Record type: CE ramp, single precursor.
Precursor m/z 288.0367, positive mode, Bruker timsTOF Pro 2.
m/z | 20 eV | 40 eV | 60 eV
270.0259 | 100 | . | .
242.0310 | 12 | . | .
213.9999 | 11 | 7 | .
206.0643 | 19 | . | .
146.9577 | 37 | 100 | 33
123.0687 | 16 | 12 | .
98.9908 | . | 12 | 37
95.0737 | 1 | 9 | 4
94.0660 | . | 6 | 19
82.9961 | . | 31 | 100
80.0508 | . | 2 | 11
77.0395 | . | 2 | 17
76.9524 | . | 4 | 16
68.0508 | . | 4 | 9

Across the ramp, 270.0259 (C11H12NO3S2+) is the base peak at the low end and 82.9961 (C4H3S+) at the high end.
Ionized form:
[M+H]+
Write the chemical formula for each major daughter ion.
270.0259 C11H12NO3S2+; 242.0310 C10H12NO2S2+; 213.9999 C8H8NO2S2+; 146.9577 C4H3O2S2+; 123.0687 C7H9NO+; 94.0660 C6H8N+; 82.9961 C4H3S+; 80.0508 C5H6N+
From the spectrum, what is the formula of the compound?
C11H13NO4S2
Translate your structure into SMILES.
O=C(O)C1CC2CCC1N2S(=O)(=O)c1ccsc1
